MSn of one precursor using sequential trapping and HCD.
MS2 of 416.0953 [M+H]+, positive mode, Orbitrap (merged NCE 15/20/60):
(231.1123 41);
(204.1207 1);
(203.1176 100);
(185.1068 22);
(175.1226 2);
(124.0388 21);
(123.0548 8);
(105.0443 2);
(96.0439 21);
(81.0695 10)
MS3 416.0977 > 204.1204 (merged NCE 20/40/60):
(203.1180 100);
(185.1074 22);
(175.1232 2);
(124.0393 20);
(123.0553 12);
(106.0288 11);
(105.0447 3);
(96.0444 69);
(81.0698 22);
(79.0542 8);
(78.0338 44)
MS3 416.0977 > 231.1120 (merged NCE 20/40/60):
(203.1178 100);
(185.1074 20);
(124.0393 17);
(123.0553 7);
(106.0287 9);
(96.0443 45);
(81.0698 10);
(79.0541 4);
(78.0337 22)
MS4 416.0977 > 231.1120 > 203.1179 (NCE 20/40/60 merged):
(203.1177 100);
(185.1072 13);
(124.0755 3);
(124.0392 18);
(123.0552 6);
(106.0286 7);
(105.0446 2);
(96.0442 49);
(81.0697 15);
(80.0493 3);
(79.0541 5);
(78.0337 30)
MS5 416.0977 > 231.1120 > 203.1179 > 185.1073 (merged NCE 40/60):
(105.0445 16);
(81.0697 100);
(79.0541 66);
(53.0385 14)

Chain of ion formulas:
C20H23BrN3O2+ -(C7H8BrN)-> C13H15N2O2+ -(CO)-> C12H15N2O+ -(H2O)-> C12H13N2+
Question: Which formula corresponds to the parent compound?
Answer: C20H22BrN3O2
Question: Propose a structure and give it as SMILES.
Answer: c1(C)ccc(NC(=O)C2(NC(=O)c3ccccn3)CCCCC2)cc1Br
